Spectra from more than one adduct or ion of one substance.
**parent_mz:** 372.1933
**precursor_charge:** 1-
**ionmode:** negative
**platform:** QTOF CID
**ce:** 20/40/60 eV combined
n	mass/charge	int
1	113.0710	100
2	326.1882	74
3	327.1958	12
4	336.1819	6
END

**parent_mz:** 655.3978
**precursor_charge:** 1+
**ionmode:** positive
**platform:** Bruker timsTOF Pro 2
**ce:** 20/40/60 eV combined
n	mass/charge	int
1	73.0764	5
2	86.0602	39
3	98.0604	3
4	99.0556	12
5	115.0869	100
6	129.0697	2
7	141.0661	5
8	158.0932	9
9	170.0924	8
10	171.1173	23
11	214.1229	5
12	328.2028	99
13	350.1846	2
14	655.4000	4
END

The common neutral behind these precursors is 327.1951 from 372.1933 as [M+HCOO]-, 327.1953 from 655.3978 as [2M+H]+.
Question: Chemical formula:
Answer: C19H25N3O2
Question: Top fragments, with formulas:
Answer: from the [2M+H]+ precursor, 328.2028 C19H26N3O2+, 171.1173 C13H15+, 115.0869 C5H11N2O+, 99.0556 C4H7N2O+, 86.0602 C4H8NO+
Question: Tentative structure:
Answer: O=C1CCN(C(=O)NCC2CC23CCCc2ccccc23)CCN1
